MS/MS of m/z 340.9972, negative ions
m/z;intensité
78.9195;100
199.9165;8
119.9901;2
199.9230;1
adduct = [M-H]-
neutral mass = 342.0038
formula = C13H15BrN2O2S
smiles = O=C(NCC1CCCOC1)c1cc2cc(Br)sc2[nH]1
instrument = Bruker timsTOF Pro 2
collision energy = 60 eV
ccs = 175.3
